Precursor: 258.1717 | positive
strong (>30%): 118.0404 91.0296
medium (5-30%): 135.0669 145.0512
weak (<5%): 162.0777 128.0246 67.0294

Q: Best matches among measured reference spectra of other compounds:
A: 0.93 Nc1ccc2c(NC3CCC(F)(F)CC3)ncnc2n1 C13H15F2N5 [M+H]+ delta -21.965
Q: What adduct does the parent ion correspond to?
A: [M+H]+
Q: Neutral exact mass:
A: 257.1640
Q: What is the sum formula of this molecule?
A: C14H19N5
Q: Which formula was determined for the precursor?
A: C14H20N5+
Q: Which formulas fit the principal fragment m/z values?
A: 162.0777 C7H8N5+, 145.0512 C7H5N4+
Q: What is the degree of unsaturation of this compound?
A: 8
Q: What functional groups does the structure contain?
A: pyridine; pyrimidine
Q: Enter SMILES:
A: n1c(N)ccc2c(NC3CCC(C)CC3)ncnc12
Q: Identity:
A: N4-(4-methylcyclohexyl)pyrido[2,3-d]pyrimidine-4,7-diamine
Q: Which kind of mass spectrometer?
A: Bruker timsTOF Pro 2
Q: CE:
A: 60 eV
Q: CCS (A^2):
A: 164.8
